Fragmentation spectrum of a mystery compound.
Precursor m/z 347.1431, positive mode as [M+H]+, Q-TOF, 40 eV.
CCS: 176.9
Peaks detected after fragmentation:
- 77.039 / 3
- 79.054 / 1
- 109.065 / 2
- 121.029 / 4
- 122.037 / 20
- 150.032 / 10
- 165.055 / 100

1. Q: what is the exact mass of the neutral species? 346.1351
2. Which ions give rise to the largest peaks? 165.055 C9H9O3+; 122.037 C7H6O2+; 121.029 C7H5O2+; 77.039 C6H5+
3. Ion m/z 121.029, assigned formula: C7H5O2+
4. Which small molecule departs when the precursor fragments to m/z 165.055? C9H14N2S
5. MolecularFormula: C18H22N2O3S
6. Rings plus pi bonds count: 9
7. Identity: 1-(2,3-dimethoxybenzoyl)-4-(4-methyl-1,3-thiazol-2-yl)piperidine
8. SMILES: COc1cccc(C(=O)N2CCC(c3nc(C)cs3)CC2)c1OC
